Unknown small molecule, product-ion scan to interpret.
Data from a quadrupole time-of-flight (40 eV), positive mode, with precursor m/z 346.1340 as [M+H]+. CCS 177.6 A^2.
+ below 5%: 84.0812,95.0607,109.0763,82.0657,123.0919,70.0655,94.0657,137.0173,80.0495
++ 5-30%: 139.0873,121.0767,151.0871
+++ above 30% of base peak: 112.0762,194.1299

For [M+H]+ the neutral molecule weighs 346.1340 - 1.0073 = 345.1267.
Note: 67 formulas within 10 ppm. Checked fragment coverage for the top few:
C16H19N5O2S +2.3 ppm, 100%
C11H20ClN9S +4.7 ppm, 100%
C12H19N5O7 -5.0 ppm, 100%
C8H15F4N9O2 -5.1 ppm, 100%
C13H17F2N5O4 +5.4 ppm, 100%
Tie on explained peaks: C16H19N5O2S vs C12H19N5O7. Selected C16H19N5O2S at +2.3 ppm, RDBE 10.
Fragments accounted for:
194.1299 C10H16N3O+, loss of C6H4N2OS
151.0871 C8H11N2O+, loss of C8H9N3OS
139.0873 C7H11N2O+, loss of C9H9N3OS
121.0767 C7H9N2+, loss of C9H11N3O2S
112.0762 C6H10NO+, loss of C10H10N4OS
95.0607 C5H7N2+, loss of C11H13N3O2S
84.0812 C5H10N+, loss of C11H10N4O2S
Fragment-to-structure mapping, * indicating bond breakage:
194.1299 *CN1CCOC(Cn2cc(C)cn2)C1
121.0767 *CC(*)Cn1cc(C)cn1
112.0762 *CC1CN(C*)CCO1
95.0607 *Cn1cc(C)cn1
All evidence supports C16H19N5O2S with the connectivity C1CN(Cc2nc(-c3cccs3)no2)CC(Cn2cc(C)cn2)O1.
